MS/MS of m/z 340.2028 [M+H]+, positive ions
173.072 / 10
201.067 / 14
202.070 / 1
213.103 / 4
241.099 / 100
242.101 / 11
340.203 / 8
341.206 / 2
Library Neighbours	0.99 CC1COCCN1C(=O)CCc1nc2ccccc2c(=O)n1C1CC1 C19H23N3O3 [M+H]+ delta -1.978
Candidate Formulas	C18H30NO3P (-2.4 ppm), C20H25N3O2 (+2.5 ppm), C15H23F2N7 (-8.2 ppm), C13H30N3O5P (+9.5 ppm), C18H24F3N3 (+9.7 ppm); 29 CHNOPSFCl formulas within 10 ppm
Formula	C20H25N3O2
Smiles	CCN(CC1CC1)C(=O)CCc1nc2ccccc2c(=O)n1C1CC1
Name	3-(3-cyclopropyl-4-oxo-3,4-dihydroquinazolin-2-yl)-N-(cyclopropylmethyl)-N-ethylpropanamide
Instrument	Bruker timsTOF Pro 2
Collision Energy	stepped 20/40/60 eV
Ccs	185.9
